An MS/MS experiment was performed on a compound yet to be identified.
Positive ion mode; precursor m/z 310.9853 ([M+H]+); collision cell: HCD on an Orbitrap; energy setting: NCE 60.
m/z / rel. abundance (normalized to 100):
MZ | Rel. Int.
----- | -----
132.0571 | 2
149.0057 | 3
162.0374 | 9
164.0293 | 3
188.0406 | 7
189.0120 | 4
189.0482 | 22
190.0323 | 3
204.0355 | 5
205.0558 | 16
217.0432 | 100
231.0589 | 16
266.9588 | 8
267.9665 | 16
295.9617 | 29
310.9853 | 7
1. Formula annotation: C12H11BrN2OS
2. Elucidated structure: COc1ccc(C2=CSC3=NCCN23)cc1Br
3. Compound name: 3-(3-bromo-4-methoxyphenyl)-5,6-dihydroimidazo[2,1-b][1,3]thiazole
